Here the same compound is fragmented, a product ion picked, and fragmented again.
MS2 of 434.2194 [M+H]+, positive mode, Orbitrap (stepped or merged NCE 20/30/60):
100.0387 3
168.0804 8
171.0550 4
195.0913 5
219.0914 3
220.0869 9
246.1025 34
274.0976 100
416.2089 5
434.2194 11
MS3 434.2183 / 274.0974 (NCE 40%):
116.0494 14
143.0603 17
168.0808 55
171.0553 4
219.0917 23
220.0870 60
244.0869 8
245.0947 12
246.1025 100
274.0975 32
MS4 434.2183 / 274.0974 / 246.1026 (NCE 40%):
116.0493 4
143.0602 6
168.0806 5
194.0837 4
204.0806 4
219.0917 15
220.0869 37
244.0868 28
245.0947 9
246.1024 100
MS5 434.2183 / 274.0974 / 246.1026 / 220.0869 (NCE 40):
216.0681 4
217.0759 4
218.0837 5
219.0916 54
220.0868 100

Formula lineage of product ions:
C24H28N5O3+, minus C7H16N2O2 gives C17H12N3O+, minus CO gives C16H12N3+, minus C2H2 gives C14H10N3+
So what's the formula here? C24H27N5O3. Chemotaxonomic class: Pyrimidines and pyrimidine derivatives. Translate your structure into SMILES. O=C(CCCCCCNC(=O)c1cnc(N(c2ccccc2)c2ccccc2)nc1)NO.
